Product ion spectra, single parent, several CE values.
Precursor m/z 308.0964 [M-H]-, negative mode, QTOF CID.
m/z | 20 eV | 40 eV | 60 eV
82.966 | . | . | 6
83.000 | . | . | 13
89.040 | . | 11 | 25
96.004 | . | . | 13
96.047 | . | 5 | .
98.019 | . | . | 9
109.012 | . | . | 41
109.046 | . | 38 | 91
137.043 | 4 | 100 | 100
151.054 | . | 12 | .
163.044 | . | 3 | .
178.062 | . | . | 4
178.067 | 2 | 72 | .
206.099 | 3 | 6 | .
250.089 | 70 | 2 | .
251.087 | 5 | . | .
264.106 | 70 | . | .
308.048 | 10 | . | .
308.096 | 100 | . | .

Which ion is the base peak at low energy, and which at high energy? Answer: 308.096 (C15H18NO4S-) and 137.043 (C8H9S-), respectively.
Interpreted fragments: 264.106 C14H18NO2S-, 250.089 C13H16NO2S-, 137.043 C8H9S-, 109.012 C6H5S-, 96.004 C5H4S-, 83.000 C3HNO2-
Give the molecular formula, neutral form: C15H19NO4S
2D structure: OC(=O)CC1COCCN1C(=O)c1csc2c1CCCC2
